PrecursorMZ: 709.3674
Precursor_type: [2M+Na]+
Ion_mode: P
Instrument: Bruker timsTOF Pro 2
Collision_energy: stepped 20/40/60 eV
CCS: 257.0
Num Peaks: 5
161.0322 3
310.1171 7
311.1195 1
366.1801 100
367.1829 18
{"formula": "C19H25N3O3", "rdbe": "9", "groups": "amide; phenol; benzene ring", "smiles": "CC(C)(C)c1noc(CCCC(=O)N2CCc3ccc(O)cc3C2)n1"}
